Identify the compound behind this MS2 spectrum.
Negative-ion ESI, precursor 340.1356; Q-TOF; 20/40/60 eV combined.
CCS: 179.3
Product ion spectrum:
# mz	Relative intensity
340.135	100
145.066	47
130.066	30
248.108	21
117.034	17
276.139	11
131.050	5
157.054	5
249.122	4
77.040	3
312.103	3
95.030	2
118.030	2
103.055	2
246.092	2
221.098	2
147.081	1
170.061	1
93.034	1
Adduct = [M-H]-
Formula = C20H20FNO3
Smiles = O=C(CCc1ccccc1C(=O)O)NC1(c2ccccc2F)CCC1
